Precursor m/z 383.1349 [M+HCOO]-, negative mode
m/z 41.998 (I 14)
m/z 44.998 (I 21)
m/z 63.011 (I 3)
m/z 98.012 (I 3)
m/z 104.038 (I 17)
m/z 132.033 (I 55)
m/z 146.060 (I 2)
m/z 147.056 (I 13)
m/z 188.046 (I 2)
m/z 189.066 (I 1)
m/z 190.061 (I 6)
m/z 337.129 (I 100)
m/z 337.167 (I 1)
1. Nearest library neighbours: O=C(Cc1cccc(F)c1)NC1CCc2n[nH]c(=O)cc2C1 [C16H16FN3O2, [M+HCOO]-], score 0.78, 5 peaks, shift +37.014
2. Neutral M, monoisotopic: 338.1379
3. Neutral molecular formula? C18H18N4O3
4. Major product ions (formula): 337.129 C18H17N4O3-, 132.033 C7H4N2O-, 104.038 C6H4N2-
5. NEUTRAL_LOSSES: CH2O2 (formic acid from the adduct) to 337.129
6. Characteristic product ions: 41.998 = cyanate
7. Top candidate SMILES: COc1ccn2ncc(C(=O)NC(Cc3ccccc3)C(N)=O)c2c1
8. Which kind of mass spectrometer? Orbitrap ID-X, MSn scans merged into one pseudo-MS2
9. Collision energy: stepped or merged NCE 15/20/40/60
